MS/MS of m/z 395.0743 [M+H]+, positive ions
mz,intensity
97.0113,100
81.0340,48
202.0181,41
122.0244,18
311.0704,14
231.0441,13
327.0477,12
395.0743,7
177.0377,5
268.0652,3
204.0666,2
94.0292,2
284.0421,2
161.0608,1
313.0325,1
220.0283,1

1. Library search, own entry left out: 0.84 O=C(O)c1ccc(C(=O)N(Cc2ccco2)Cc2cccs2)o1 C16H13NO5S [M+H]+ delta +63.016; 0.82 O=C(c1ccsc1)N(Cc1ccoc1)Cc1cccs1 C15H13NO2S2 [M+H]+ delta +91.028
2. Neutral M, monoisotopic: 394.0657
3. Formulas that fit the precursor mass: C17H18N2O5S2 (+3.3 ppm), C16H19N4O2PS2 (-4.3 ppm), C12H16FN4O8P (-5.0 ppm), C12H25Cl2N2O4PS (+5.2 ppm); 217 CHNOPSFCl formulas within 10 ppm
4. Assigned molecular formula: C17H18N2O5S2
5. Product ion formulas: 311.0704 C13H15N2O5S+; 202.0181 C7H8NO4S+; 122.0244 C6H4NO2+; 97.0113 C5H5S+; 81.0340 C5H5O+
6. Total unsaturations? 10
7. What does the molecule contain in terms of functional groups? amide, sulfonamide, furan, thiophene
8. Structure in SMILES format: CS(=O)(=O)NCc1ccc(C(=O)N(Cc2ccco2)Cc2cccs2)o1
9. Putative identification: N-[(furan-2-yl)methyl]-5-(methanesulfonamidomethyl)-N-[(thiophen-2-yl)methyl]furan-2-carboxamide
10. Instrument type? Bruker timsTOF Pro 2
11. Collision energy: 20/40/60 eV combined
12. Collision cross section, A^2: 186.3
